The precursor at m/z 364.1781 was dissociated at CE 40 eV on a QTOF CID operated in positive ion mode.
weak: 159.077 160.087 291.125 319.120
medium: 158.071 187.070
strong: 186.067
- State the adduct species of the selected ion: [M+H]+
- Formula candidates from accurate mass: C10H28ClFN7O2P (-1.8 ppm), C20H21N5O2 (+3.6 ppm), C14H28F3NO4S (+4.7 ppm), C15H22ClN9 (+5.9 ppm); 52 CHNOPSFCl formulas within 10 ppm
- Provide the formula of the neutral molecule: C20H21N5O2
- Determine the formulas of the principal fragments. 186.067 C10H8N3O+; 160.087 C9H10N3+; 158.071 C9H8N3+
- Compound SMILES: C(=O)(Cc1ccc(NC(=O)c2ccc(-c3nnc(C)[nH]3)cc2)cc1)N(C)C
